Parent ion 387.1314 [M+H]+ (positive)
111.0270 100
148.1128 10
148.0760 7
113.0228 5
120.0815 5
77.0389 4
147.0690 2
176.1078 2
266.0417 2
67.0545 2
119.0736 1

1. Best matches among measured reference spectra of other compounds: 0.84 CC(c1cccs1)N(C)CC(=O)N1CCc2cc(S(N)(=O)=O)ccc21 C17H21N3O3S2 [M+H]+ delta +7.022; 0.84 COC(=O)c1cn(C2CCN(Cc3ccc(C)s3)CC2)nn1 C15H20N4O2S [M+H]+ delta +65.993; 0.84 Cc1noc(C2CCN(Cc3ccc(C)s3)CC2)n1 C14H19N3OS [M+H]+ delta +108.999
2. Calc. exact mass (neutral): 386.1235
3. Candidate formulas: C19H22N4OS2 (+1.6 ppm), C15H23Cl2F3N4 (-2.8 ppm), C10H20ClFN8O5 (+3.1 ppm); 139 CHNOPSFCl formulas within 10 ppm
4. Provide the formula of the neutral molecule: C19H22N4OS2
5. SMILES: CCc1ccc(NC(=O)C(C)Sc2nncn2CCc2cccs2)cc1
6. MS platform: Bruker timsTOF Pro 2
7. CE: 40 eV
8. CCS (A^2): 195.2
